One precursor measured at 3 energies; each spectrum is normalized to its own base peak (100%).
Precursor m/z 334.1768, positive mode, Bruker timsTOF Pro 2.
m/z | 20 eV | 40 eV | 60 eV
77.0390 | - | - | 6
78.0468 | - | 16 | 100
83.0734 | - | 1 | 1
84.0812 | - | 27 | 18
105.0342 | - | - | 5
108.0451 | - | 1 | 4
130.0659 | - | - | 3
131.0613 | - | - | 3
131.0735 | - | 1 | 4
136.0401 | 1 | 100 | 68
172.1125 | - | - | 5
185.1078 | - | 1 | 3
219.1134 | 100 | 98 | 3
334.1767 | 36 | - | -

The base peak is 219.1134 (C12H15N2O2+) when the collision energy is low and 78.0468 (C6H6+) when it is high.
ADDUCT: [M+H]+
FRAGMENTS: 219.1134 C12H15N2O2+; 136.0401 C7H6NO2+; 84.0812 C5H10N+; 78.0468 C6H6+
FORMULA: C17H23N3O4
SMILES: O=C(C1CCCCN1Cc1ccccc1[N+](=O)[O-])N1CCOCC1
